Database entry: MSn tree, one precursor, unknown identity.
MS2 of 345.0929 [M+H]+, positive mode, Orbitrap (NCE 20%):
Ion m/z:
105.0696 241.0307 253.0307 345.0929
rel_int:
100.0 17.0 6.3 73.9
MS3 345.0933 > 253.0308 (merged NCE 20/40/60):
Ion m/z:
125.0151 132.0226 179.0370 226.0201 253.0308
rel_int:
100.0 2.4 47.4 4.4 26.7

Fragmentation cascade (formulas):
C17H18ClN4S+ -(C7H8)-> C10H10ClN4S+
Empirical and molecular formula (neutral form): C17H17ClN4S
Structure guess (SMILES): Clc1ccc(Cc2nnc(SCc3ccccc3C)n2N)cc1
